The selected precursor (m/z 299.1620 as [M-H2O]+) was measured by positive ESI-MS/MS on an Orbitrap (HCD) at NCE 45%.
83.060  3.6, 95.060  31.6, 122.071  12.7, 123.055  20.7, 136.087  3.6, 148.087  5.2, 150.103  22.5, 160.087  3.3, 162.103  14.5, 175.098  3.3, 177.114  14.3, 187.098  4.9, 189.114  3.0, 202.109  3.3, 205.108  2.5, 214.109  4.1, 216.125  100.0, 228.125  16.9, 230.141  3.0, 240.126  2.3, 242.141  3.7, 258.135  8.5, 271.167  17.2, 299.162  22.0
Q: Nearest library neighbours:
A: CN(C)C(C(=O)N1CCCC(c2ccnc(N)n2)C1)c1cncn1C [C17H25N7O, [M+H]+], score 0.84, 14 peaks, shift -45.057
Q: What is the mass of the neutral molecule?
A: 317.1739
Q: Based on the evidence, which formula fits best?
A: C17H23N3O3
Q: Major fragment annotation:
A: 216.125 C13H16N2O+, 150.103 C8H12N3+, 95.060 C5H7N2+
Q: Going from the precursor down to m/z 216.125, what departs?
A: C4H5NO
Q: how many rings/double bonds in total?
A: 8
Q: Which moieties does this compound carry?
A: lactam, methoxy, urea, benzene ring
Q: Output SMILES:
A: COc1cc(C)cc(CNC(=O)NC2CC(=O)N(C3CC3)C2)c1
Q: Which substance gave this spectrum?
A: 3-(1-cyclopropyl-5-oxopyrrolidin-3-yl)-1-[(3-methoxy-5-methylphenyl)methyl]urea
